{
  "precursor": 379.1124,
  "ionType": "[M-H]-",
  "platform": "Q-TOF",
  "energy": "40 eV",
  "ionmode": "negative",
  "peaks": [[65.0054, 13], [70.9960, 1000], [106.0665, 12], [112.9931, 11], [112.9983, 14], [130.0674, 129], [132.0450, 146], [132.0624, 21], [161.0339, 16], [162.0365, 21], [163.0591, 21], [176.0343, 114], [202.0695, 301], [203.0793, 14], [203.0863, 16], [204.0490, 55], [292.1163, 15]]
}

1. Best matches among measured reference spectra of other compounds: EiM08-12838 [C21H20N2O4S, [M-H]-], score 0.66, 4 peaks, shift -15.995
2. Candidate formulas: C21H20N2O3S (+0.6 ppm), C15H21N6O2PS (+3.3 ppm), C20H23Cl2FN2 (-6.7 ppm); 146 CHNOPSFCl formulas within 10 ppm
3. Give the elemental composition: C21H20N2O3S
4. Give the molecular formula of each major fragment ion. 202.0695 C12H12NS-, 176.0343 C9H6NO3-, 132.0450 C8H6NO-, 130.0674 C9H8N-
5. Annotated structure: Cc1ccc(-c2nc(CC(=O)NCc3cccc(C(=O)O)c3)cs2)c(C)c1
